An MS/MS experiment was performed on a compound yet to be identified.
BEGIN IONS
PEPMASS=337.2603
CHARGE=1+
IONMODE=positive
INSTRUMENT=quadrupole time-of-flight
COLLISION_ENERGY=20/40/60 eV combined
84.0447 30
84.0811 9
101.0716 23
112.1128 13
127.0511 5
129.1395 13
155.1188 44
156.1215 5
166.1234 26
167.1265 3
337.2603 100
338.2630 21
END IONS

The [M+H]+ assignment implies a neutral mass of 337.2603 - 1.0073 = 336.2530 Da.
13 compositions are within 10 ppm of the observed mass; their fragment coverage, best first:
C18H32N4O2 +1.5 ppm, 85%
C11H29FN10O +6.1 ppm, 68%
C15H33FN4O3 -1.9 ppm, 30%
C16H37N2O3P -3.4 ppm, 30%
C15H36N4O2S -8.5 ppm, 30%
In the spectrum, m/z 127.0511 is attributed to C5H7N2O2+ from C18H32N4O2, which C11H29FN10O cannot reproduce.
Looks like C18H32N4O2 is the answer: fragments fit, +1.5 ppm, RDBE 5.
Annotated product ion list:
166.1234 C10H16NO+, loss of C8H17N3O
155.1188 C8H15N2O+, loss of C10H18N2O
129.1395 C7H17N2+, loss of C11H16N2O2
112.1128 C7H14N+, loss of C11H19N3O2
101.0716 C4H9N2O+, loss of C14H24N2O
84.0811 C5H10N+, loss of C13H23N3O2
84.0447 C4H6NO+, loss of C14H27N3O
Bond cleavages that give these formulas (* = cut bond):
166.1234 *C1CC(=O)N(C2CCCCC2)C1
155.1188 *C(=O)NCCCN1CCCC1
129.1395 *NCCCN1CCCC1
112.1128 *CCCN1CCCC1
The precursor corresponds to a C18H32N4O2 species with structure O=C(NCCCN1CCCC1)NC1CC(=O)N(C2CCCCC2)C1.
